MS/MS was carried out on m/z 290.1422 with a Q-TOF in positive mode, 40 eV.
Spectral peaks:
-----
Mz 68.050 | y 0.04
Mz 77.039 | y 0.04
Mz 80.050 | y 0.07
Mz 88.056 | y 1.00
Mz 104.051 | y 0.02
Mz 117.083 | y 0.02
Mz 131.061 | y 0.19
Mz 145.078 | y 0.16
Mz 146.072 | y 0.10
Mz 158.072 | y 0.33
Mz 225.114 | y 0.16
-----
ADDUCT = [M+H]+
NEUTRAL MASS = 289.1339
DIAGNOSTIC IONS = 77.039 = phenyl
FORMULA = C14H16FN5O
GROUPS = amide, tertiary amine, benzene ring, pyrrolidine
SMILES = NC(=O)C1CC(F)CN1Cc1nncn1-c1ccccc1
